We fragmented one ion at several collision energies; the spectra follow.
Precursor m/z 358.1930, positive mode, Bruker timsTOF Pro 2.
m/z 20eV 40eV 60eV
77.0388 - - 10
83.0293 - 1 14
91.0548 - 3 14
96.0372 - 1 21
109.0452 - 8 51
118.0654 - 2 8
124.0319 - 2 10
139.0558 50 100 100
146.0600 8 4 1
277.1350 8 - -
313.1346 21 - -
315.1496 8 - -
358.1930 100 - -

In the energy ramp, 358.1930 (C20H25FN3O2+) starts as the base peak and 139.0558 (C8H8FO+) ends as it.
- Adduct: [M+H]+
- Main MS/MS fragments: 313.1346 C18H18FN2O2+, 139.0558 C8H8FO+, 109.0452 C7H6F+, 96.0372 C6H5F+, 83.0293 C5H4F+, 77.0388 C6H5+
- Molecular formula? C20H24FN3O2
- What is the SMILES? CCN1C(=O)CC(CNCc2cccc(OC)c2F)C1c1cccnc1
